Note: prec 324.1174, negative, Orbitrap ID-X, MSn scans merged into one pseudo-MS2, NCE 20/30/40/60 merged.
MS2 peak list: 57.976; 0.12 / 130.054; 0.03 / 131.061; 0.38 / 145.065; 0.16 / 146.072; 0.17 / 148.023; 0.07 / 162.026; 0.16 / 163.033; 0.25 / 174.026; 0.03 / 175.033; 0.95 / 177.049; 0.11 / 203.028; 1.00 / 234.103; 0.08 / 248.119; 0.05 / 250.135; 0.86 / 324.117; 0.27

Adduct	[M-H]-
Formula	C18H19N3OS
Precursor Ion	C18H18N3OS-
Fragments	203.028 C10H7N2OS-; 177.049 C9H9N2S-; 175.033 C9H7N2S-; 163.033 C8H7N2S-; 162.026 C8H6N2S-; 148.023 C8H6NS-; 131.061 C8H7N2-; 57.976 CNS-
Smiles	Cc1ccc2nc(SCC(=O)Nc3ccc(C)c(C)c3)[nH]c2c1
